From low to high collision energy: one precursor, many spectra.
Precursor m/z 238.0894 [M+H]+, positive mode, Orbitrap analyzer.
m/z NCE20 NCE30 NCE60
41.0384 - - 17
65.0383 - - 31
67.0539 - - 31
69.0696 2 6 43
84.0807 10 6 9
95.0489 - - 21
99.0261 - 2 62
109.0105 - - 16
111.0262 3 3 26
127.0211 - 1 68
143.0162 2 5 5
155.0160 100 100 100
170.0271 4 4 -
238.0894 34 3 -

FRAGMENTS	155.0160 C7H7O2S+, 127.0211 C6H7OS+, 111.0262 C6H7S+, 109.0105 C6H5S+, 99.0261 C5H7S+, 69.0696 C5H9+, 67.0539 C5H7+, 65.0383 C5H5+
FORMULA	C12H15NO2S
SMILES	O=C(O)c1cc2c(s1)CN(C1CCCC1)C2
